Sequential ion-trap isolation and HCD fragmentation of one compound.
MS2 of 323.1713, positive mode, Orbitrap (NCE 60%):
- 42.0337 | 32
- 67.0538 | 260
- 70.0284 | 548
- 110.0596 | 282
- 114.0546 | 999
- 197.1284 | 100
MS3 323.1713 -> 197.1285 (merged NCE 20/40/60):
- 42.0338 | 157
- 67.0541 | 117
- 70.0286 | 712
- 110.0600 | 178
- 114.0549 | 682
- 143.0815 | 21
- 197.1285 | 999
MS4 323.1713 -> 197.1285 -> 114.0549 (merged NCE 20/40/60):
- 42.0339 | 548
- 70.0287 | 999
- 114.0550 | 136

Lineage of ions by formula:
C15H23N4O4+ -(C5H6N2O2)-> C10H17N2O2+ -(C5H9N)-> C5H8NO2+
ADDUCT: [M+H]+
FORMULA: C15H22N4O4
SMILES: COc1cncc(OC2CCCN(C(=O)N3CCOCC3)C2)n1
